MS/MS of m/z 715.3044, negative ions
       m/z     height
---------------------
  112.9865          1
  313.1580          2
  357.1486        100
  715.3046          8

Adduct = [2M-H]-
Formula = C16H26N2O5S
Smiles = CCC1C(C(=O)O)CCN1S(=O)(=O)C1CN(C(=O)C2CCCC2)C1
Instrument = Bruker timsTOF Pro 2
Collision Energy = 20 eV
Ccs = 261.8
